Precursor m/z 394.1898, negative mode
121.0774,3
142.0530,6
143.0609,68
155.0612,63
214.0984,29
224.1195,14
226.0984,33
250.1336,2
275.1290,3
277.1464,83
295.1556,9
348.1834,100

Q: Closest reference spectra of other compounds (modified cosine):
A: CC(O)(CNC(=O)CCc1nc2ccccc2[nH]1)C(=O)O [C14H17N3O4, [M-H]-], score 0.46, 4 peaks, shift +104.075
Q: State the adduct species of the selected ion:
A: [M+HCOO]-
Q: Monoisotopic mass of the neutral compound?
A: 349.1903
Q: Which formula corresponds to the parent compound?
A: C20H23N5O
Q: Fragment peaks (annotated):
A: 348.1834 C20H22N5O-, 277.1464 C17H17N4-, 143.0609 C9H7N2-
Q: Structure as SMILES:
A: CCNC(=O)c1cc(NCc2c3c(nn2C)CCC3)nc2ccccc12
Q: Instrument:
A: Bruker timsTOF Pro 2
Q: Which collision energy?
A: 40 eV
Q: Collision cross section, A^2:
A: 199.9
